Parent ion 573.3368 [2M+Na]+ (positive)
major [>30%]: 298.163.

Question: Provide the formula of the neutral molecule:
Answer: C14H21N5O
Question: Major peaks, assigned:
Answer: 298.163 C14H21N5NaO+
Question: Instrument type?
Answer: Bruker timsTOF Pro 2
Question: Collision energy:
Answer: 40 eV
Question: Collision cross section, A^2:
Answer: 277.4
